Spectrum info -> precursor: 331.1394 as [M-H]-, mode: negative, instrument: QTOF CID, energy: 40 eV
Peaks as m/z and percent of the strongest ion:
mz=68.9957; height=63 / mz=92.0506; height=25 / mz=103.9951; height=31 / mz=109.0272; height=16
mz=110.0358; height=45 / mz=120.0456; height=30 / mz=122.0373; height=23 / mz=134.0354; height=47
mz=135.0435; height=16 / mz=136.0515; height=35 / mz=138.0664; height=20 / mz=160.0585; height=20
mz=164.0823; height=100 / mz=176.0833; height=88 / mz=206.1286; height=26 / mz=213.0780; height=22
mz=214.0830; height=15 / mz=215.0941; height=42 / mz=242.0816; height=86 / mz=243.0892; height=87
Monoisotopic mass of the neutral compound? 332.1460
Q: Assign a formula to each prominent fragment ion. 176.0833 C9H10N3O-; 164.0823 C8H10N3O-; 134.0354 C6H4N3O-; 110.0358 C4H4N3O-; 68.9957 CF3-
What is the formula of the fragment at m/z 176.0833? C9H10N3O-
Loss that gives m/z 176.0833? C5H8F3NO
Anyone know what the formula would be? C14H19F3N4O2
Elucidated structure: c1(N2CCCC(C(=O)NCC(F)(F)F)C2)cncc(OCC)n1
